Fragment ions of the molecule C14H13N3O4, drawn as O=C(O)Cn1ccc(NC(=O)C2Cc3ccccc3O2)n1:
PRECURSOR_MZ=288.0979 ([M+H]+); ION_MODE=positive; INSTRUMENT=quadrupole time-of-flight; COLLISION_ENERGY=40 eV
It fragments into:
69.0454:3 77.0393:4 81.0456:3 91.0548:100 96.0561:69 103.0547:13 119.0496:48 122.0353:64 142.0620:11 147.0450:6 152.0462:29 168.0408:3
Ion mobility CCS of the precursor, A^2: 168.9
